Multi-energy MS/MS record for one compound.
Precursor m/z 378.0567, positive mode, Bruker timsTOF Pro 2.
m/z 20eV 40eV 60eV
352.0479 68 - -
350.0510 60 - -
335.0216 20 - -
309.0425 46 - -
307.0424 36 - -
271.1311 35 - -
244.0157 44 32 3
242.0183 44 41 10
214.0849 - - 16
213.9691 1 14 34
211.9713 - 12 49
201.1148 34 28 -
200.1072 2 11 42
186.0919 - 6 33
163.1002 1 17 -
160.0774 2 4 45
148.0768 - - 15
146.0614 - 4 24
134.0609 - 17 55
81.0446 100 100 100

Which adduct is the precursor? [M+H]+. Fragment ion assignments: 242.0183 C10H13BrNO+, 211.9713 C8H7BrNO+, 200.1072 C13H14NO+, 160.0774 C10H10NO+. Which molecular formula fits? C15H16BrN5O2. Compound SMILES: Cc1cc2c(cc1Br)N(C(=O)C1(n3cnnn3)CC1)CC(C)O2. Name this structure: 6-bromo-2,7-dimethyl-4-[1-(1H-1,2,3,4-tetrazol-1-yl)cyclopropanecarbonyl]-3,4-dihydro-2H-1,4-benzoxazine.
